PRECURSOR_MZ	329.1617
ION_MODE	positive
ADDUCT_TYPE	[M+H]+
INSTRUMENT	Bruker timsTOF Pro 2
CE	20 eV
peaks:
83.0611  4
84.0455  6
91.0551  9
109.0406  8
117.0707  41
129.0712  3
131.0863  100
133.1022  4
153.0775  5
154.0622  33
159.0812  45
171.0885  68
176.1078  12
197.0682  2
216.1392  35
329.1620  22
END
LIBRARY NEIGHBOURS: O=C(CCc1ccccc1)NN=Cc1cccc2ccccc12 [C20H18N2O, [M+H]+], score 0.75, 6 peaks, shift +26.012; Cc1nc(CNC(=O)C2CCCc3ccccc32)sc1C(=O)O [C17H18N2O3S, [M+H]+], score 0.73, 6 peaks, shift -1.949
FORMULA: C17H20N4O3
DIAGNOSTIC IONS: 91.0551 = benzyl/tropylium
GROUPS: amide; benzene ring
SMILES: CC(C)(NC(=O)CC1CC1c1ccccc1)c1noc(C(N)=O)n1
